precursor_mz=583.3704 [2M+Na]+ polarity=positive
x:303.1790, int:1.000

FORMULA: C14H24N4O2
PRECURSOR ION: C28H48N8NaO4+
INSTRUMENT: Bruker timsTOF Pro 2
COLLISION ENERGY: 20 eV
CCS: 252.8
